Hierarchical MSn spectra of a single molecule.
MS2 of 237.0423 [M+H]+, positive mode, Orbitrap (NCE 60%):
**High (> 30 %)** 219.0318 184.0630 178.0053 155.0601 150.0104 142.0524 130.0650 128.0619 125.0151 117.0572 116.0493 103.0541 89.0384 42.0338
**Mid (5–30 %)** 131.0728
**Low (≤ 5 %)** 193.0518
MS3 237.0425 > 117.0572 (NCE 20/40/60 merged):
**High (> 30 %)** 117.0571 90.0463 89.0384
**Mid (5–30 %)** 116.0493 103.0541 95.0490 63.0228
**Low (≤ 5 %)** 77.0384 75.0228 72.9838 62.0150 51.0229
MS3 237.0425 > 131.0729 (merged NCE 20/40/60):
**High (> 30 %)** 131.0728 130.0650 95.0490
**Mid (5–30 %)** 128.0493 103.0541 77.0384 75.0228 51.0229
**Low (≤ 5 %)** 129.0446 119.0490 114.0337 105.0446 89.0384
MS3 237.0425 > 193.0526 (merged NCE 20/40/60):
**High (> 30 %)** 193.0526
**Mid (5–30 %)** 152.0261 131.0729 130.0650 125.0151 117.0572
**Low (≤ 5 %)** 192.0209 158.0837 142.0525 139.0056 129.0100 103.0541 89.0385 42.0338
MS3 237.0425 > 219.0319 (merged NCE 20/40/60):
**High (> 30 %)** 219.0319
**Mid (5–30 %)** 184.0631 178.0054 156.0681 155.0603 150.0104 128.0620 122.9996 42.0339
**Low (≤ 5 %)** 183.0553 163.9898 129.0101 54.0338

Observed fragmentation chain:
C11H10ClN2O2+ -(CO2)-> C10H10ClN2+
C11H10ClN2O2+ -(H2O)-> C11H8ClN2O+
Question: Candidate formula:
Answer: C11H9ClN2O2
Question: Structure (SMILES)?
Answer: Cn1cc(C(=O)O)c(-c2ccccc2Cl)n1
Question: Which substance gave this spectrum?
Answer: 3-(2-chlorophenyl)-1-methyl-1H-pyrazole-4-carboxylic acid
